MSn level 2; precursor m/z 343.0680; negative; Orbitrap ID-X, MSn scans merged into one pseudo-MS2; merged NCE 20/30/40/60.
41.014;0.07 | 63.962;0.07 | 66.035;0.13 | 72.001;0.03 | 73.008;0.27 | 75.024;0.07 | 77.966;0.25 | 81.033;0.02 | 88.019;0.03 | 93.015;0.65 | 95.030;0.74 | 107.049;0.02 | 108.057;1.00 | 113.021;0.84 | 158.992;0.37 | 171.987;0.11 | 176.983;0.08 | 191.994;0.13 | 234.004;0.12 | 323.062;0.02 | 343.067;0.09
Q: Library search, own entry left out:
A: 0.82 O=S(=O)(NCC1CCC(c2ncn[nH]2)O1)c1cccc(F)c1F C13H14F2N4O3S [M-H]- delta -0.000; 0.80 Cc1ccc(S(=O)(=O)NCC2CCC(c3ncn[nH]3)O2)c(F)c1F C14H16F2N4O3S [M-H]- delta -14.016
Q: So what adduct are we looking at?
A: [M-H]-
Q: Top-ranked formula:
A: C13H14F2N4O3S
Q: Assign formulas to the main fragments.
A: 158.992 C6H4FO2S-, 113.021 C6H3F2-, 108.057 C5H6N3-, 95.030 C6H4F-, 93.015 C6H2F-, 77.966 NO2S-, 73.008 C6H-, 66.035 C4H4N-
Q: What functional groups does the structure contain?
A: sulfonamide, benzene ring, aryl fluoride
Q: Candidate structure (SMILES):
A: O=S(=O)(NCC1CCC(c2ncn[nH]2)O1)c1ccc(F)cc1F
